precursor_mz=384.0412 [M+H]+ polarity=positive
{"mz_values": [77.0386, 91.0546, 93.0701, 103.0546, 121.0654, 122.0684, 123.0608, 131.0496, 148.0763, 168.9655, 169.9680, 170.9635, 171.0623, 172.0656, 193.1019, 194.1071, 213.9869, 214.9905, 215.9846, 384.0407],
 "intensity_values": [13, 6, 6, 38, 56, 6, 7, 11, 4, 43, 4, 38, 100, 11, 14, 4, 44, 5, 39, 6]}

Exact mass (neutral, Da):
383.0332
Elemental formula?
C17H16BrF2NO2
Which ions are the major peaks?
171.0623 C9H9F2O+; 131.0496 C9H7O+; 103.0546 C8H7+; 93.0701 C7H9+; 91.0546 C7H7+; 77.0386 C6H5+
Which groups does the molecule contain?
amide; benzene ring; aryl bromide
SMILES:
CC(NC(=O)Cc1ccc(Br)cc1)c1cccc(OC(F)F)c1
Which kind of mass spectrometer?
Bruker timsTOF Pro 2
Energy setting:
20/40/60 eV combined
Collision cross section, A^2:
179.8
